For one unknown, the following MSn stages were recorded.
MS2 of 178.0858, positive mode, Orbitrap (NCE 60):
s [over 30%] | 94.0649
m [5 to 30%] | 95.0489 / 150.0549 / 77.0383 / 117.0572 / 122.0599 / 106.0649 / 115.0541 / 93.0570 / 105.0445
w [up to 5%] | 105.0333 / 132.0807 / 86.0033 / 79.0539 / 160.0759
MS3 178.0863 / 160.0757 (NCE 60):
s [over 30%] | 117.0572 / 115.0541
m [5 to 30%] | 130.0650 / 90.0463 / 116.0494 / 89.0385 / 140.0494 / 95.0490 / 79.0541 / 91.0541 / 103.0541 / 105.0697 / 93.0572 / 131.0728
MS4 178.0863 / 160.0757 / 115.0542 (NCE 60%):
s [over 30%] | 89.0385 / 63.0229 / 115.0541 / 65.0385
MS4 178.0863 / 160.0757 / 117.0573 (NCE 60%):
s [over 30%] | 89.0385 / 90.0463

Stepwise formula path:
C10H12NO2+, minus H2O gives C10H10NO+, minus CH3NO gives C9H7+
C10H12NO2+, minus H2O gives C10H10NO+, minus C2H3O gives C8H7N+
adduct: [M+H]+
formula: C10H11NO2
smiles: O=C(O)c1cccc2c1CCCN2
